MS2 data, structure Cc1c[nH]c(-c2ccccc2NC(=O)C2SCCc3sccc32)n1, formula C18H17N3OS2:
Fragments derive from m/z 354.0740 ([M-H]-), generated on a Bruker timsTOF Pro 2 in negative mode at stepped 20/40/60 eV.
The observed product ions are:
117.046 2
154.999 6 C7H7S2-
172.088 100 C10H10N3-
198.067 77 C11H8N3O-
320.087 2 C18H14N3OS-
354.075 30 C18H16N3OS2-
